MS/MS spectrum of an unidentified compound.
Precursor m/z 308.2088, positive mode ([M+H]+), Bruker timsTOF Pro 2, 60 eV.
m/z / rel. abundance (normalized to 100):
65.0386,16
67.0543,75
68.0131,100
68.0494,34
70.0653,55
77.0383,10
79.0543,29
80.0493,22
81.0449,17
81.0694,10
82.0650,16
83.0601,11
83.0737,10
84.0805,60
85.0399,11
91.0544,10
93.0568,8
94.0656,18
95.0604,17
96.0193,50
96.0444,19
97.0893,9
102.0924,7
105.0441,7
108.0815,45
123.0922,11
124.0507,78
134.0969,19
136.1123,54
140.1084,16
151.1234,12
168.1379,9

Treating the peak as [M+H]+ leaves a neutral of 308.2088 - 1.0073 = 307.2015 Da.
Exam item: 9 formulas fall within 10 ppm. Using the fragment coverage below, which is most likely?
C12H26FN5O3 -1.4 ppm, 38%
C15H25N5O2 +2.3 ppm, 100%
C13H30N3O3P -3.1 ppm, 38%
C10H26ClN9 +5.1 ppm, 49%
C10H23F2N9 -9.5 ppm, 77%
C10H23F2N9 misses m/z 140.1084; C15H25N5O2 gets it as C8H14NO+.
Fragments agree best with C15H25N5O2, which has 6 rings plus double bonds and a +2.3 ppm error.
Fragment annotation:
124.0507 C5H6N3O+, loss of C10H20N2O
84.0805 C5H10N+, loss of C10H16N4O2
70.0653 C4H8N+, loss of C11H18N4O2; pyrrolinium (proline/pyrrolidine immonium)
68.0131 C3H2NO+, loss of C12H24N4O
67.0543 C5H7+, loss of C10H19N5O2
Suggested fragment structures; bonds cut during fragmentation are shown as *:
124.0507 *C(=O)c1cnnn1CC
84.0805 *NC1CCCC1*
70.0653 *C1CCN(*)C1
67.0543 *C1CCCC1*
Result: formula C15H25N5O2, SMILES CCn1nncc1C(=O)NC1CCCC1N1CCC(OC)C1
